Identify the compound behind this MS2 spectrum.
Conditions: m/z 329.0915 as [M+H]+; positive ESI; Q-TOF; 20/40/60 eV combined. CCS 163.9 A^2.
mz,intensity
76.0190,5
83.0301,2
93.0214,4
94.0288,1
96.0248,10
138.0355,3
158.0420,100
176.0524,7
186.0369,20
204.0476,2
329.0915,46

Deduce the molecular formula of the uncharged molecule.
C15H12F4N2O2
SMILES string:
n1ccc(OCC(F)F)cc1C(=O)N(C)c1ccc(F)c(F)c1
